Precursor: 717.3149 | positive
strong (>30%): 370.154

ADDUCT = [2M+Na]+
FORMULA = C21H21N3O2
INSTRUMENT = Bruker timsTOF Pro 2
COLLISION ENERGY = 60 eV
CCS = 262.9
